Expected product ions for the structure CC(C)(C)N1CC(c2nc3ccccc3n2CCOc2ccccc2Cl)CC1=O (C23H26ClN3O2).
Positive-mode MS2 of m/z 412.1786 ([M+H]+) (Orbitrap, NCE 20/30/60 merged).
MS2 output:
DOMINANT [above 30% of base peak]: 86.096 [C5H12N+], 171.092 [C11H11N2+], 172.100 [C11H12N2+], 327.089 [C18H16ClN2O2+], 356.116 [C19H19ClN3O2+], 412.179 [C23H27ClN3O2+]
INTERMEDIATE [5-30%]: 57.070 [C4H9+], 144.068 [C9H8N2+], 155.026 [C8H8ClO+], 172.063, 185.107 [C12H13N2+], 200.095
MINOR [below 5%]: 91.054 [C7H7+], 118.053 [C7H6N2+], 173.071 [C10H9N2O+], 186.115 [C12H14N2+], 187.087 [C11H11N2O+], 199.087 [C12H11N2O+], 203.070, 228.113 [C13H14N3O+]
